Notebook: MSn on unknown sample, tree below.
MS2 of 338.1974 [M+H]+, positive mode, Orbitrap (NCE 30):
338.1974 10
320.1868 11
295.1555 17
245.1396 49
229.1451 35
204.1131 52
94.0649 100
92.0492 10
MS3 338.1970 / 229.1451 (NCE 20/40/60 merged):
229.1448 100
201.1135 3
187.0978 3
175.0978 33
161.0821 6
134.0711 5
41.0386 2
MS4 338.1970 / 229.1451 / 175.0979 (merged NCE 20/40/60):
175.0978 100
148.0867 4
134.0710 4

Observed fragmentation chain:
C19H24N5O+, minus C6H7NO gives C13H17N4+, minus C4H6 gives C9H11N4+
Formula	C19H23N5O
Smiles	C(=O)(c1cc(C)nc(C2CC2)n1)N1CCN(Cc2cccnc2)CC1
